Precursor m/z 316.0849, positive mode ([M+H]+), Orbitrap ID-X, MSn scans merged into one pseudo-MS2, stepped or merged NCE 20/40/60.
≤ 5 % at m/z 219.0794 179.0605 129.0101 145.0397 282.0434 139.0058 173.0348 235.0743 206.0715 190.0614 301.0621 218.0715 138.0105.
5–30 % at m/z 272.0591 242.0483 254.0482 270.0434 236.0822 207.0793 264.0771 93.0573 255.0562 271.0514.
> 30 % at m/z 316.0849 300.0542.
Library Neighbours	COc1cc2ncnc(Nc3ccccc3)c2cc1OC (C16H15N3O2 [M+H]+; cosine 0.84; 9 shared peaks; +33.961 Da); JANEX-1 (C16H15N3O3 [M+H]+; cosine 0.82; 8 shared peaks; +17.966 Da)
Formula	C16H14ClN3O2
Smiles	COc1cc2ncnc(Nc3cccc(Cl)c3)c2cc1OC
Name	Tyrphostin
